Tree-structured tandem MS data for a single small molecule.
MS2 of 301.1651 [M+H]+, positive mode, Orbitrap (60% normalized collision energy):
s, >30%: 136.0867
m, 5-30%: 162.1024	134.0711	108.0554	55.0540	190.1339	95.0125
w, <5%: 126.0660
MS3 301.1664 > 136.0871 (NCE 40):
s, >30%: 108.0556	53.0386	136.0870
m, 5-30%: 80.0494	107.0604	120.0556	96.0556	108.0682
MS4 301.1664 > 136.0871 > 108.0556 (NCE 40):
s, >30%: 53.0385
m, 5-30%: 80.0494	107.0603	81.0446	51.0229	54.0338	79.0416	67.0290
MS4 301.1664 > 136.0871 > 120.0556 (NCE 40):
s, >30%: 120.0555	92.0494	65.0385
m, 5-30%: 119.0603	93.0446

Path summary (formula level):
C16H21N4O2+ -(C9H11NO2)-> C7H10N3+ -(C2H4)-> C5H6N3+
C16H21N4O2+ -(C9H11NO2)-> C7H10N3+ -(CH4)-> C6H6N3+
- Identify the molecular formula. C16H20N4O2
- Annotated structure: C1(NC(=O)c2ccco2)CCN(c2cc(C3CC3)[nH]n2)CC1
